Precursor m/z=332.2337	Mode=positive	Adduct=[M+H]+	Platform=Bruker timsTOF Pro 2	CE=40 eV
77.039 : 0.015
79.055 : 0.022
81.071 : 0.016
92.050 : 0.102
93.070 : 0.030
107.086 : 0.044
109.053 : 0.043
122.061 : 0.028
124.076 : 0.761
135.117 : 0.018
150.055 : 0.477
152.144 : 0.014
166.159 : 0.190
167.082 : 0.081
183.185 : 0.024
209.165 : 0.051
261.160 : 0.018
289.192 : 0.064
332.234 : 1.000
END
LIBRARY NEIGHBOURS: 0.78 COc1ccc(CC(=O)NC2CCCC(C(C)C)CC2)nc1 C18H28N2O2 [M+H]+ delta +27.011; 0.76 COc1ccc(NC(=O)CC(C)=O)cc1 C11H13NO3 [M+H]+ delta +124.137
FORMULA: C19H29N3O2
GROUPS: amide, methoxy, tertiary amine, pyridine, piperidine
SMILES: C1CN(C)CCC12CCC(NC(=O)Cc1ccc(OC)cn1)CC2
